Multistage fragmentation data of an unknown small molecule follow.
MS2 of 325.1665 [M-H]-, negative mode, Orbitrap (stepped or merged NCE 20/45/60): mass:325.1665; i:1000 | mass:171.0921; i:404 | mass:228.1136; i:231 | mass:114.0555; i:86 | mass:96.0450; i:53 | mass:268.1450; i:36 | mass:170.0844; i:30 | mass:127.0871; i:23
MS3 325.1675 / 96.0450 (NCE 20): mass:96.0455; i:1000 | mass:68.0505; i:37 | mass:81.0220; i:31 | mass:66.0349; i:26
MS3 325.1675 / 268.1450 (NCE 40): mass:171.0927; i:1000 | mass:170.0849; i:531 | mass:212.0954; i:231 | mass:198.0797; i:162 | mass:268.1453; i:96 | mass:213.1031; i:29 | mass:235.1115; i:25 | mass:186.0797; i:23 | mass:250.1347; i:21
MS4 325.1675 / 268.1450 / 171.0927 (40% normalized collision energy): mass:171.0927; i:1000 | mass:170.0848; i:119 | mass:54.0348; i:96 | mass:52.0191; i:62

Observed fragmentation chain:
C18H21N4O2-, minus C13H15N3O gives C5H6NO-
C18H21N4O2-, minus C2H3NO gives C16H18N3O-, minus C5H7NO gives C11H11N2-
1. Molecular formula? C18H22N4O2
2. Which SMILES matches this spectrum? Cc1cccc(-c2nc(C(=O)N3CC(=O)N(C)C(C)C3)c(C)[nH]2)c1
